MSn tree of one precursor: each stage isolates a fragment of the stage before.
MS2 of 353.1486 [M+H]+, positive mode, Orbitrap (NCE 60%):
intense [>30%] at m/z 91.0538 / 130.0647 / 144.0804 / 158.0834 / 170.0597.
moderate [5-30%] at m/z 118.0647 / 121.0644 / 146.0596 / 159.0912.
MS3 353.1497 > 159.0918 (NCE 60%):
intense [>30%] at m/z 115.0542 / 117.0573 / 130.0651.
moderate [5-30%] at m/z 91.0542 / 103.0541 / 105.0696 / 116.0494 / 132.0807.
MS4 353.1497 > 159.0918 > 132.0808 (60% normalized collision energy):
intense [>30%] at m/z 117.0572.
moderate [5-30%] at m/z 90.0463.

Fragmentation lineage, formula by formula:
C20H21N2O4+ -(C10H10O4)-> C10H11N2+ -(CHN)-> C9H10N+
Write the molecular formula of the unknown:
C20H20N2O4
Which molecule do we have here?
3-indol-3-yl-2-[2-(2-methylphenoxy)acetylamino]propanoic acid
Enter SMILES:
Cc1ccccc1OCC(=O)NC(Cc1c[nH]c2ccccc12)C(=O)O
